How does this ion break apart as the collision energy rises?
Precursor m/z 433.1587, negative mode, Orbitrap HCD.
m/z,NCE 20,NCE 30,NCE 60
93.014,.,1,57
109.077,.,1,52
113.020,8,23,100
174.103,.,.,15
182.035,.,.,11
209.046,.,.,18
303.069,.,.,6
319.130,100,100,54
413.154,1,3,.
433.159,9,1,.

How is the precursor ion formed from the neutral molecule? [M-H]-
What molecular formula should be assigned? C23H20F2N6O
Give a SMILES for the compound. Cc1nn(-c2ccc(Nc3ccc(NC(=O)c4c(F)cccc4F)cc3)nn2)c(C)c1C
